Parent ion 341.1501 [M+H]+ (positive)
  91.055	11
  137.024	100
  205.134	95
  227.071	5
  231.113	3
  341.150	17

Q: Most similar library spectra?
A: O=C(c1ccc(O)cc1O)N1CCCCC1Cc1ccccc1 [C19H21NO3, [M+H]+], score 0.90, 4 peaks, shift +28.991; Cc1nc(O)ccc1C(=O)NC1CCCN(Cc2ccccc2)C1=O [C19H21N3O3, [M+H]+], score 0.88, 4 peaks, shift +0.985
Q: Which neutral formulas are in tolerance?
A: C11H22ClFN6O3 (+0.7 ppm), C19H20N2O4 (+1.5 ppm), C16H21FN2O5 (-1.8 ppm), C15H26ClFO5 (-7.2 ppm), C11H22ClF5N4 (-7.3 ppm); 63 CHNOPSFCl formulas within 10 ppm
Q: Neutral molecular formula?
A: C19H20N2O4
Q: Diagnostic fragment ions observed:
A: 91.055 = benzyl/tropylium
Q: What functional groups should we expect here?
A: amide, lactam, phenol, benzene ring
Q: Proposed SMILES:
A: O=C(NCC1CC(=O)N(Cc2ccccc2)C1)c1ccc(O)cc1O
Q: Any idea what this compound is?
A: N-[(1-benzyl-5-oxopyrrolidin-3-yl)methyl]-2,4-dihydroxybenzamide
Q: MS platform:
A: Bruker timsTOF Pro 2
Q: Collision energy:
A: 20 eV
Q: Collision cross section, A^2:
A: 177.3
